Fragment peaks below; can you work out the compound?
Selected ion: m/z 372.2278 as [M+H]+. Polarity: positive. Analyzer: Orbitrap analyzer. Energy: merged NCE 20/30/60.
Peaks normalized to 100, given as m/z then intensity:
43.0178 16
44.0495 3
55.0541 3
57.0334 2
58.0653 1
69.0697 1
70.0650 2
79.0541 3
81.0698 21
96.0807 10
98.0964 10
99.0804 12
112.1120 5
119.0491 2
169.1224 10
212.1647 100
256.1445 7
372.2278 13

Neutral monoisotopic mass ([M+H]+): 372.2278 - 1.0073 = 371.2205 Da
5 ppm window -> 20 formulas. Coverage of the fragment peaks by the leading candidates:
C21H29N3O3 -1.0 ppm, 100%
C17H33F3NO2P +1.1 ppm, 98%
C12H31FN7O3P -1.3 ppm, 98%
C14H26FN9O2 +3.2 ppm, 100%
Rather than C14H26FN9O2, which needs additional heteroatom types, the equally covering C21H29N3O3 is selected (-1.0 ppm, RDBE 9).
Key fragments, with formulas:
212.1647 C12H22NO2+, loss of C9H8N2O
169.1224 C10H17O2+, loss of C11H13N3O
99.0804 C6H11O+, loss of C15H19N3O2
98.0964 C6H12N+, loss of C15H18N2O3
96.0807 C6H10N+, loss of C15H20N2O3
81.0698 C6H9+, loss of C15H21N3O3
43.0178 C2H3O+, loss of C19H27N3O2
Substructures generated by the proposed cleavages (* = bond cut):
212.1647 *CN1CCC(OCC2CCCCO2)CC1
99.0804 *CC1CCCCO1
98.0964 *CN1CCC(*)CC1
96.0807 *CN1CCC(*)CC1
So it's Cc1ccc(-c2nnc(CN3CCC(OCC4CCCCO4)CC3)o2)cc1, which fits C21H29N3O3.
